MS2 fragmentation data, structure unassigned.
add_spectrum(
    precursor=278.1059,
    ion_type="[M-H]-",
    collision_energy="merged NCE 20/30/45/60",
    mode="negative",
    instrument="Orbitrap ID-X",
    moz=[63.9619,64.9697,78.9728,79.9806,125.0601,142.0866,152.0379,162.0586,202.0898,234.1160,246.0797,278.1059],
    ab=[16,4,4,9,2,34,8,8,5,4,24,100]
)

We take [M-H]-, so the intact neutral weighs 278.1059 + 1.0073 = 279.1132 Da.
Only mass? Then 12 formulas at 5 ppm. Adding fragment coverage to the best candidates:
C12H14FN5O2 +0.1 ppm, 34%
C13H18N3O2P -1.7 ppm, 61%
C11H21NO5S -3.1 ppm, 100%
C9H15F2N5O3 -4.0 ppm, 72%
Second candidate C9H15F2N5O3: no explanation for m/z 63.9619. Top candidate C11H21NO5S: O2S-.
Since C11H21NO5S explains more fragment intensity than any rival, it was chosen (-3.1 ppm, RDBE 2).
Main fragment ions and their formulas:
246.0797 C10H16NO4S-, loss of methanol (CH4O)
202.0898 C9H16NO2S-, loss of C2H4O3
162.0586 C6H12NO2S-, loss of C5H8O3
152.0379 C4H10NO3S-, loss of C7H10O2
142.0866 C7H12NO2-, loss of C4H8O3S
79.9806 H2NO2S-, loss of C11H18O3
78.9728 HNO2S-, loss of C11H19O3
64.9697 HO2S-, loss of C11H19NO3
63.9619 O2S-, loss of C11H20NO3
With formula C11H21NO5S, the structure that explains the spectrum is O=S(=O)(NC1CCC(C(=O)O)CC1)C(C)COC.
